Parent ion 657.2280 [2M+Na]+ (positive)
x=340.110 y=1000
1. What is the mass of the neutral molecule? 317.1198
2. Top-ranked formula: C16H19N3O2S
3. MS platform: Bruker timsTOF Pro 2
4. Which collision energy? stepped 20/40/60 eV
5. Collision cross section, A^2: 250.2
